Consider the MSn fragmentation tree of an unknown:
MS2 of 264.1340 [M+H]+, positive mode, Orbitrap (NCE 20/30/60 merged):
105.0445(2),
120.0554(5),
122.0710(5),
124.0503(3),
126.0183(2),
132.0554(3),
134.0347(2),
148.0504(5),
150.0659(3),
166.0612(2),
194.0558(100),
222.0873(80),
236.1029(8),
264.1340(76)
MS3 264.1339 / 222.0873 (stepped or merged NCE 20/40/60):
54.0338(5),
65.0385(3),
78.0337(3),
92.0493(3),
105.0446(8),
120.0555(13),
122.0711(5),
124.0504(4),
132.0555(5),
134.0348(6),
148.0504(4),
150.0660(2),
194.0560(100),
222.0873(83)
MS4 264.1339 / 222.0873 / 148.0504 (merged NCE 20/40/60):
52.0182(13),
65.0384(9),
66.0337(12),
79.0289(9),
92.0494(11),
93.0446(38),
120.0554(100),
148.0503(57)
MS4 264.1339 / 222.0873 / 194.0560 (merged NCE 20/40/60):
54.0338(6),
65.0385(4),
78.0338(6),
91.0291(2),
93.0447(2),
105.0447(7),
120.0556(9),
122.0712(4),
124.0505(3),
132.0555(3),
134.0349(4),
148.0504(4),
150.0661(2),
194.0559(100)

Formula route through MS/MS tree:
C13H18N3O3+, minus C3H6 gives C10H12N3O3+, minus C3H6O2 gives C7H6N3O+
C13H18N3O3+, minus C3H6 gives C10H12N3O3+, minus C2H4 gives C8H8N3O3+
Which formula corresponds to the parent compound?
C13H17N3O3
Output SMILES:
c1(C(=O)OCC)cc(=O)[nH]c2c1c(C)nn2C(C)C
